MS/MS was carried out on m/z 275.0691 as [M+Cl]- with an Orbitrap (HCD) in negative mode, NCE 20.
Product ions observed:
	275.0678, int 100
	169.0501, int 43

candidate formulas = C12H16O5 (-0.3 ppm), C8H12F4N4 (-0.5 ppm), C10H18F2O2S (+0.6 ppm), C13H20S2 (-3.9 ppm); 6 CHNOPSFCl formulas within 5 ppm
formula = C12H16O5
rdbe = 5
class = Carbonyl compounds
smiles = CC(C)(O)C1OC1C1=CC(=O)C2(C)OC2C1O
name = Acremine I
reported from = Acremonium byssoides
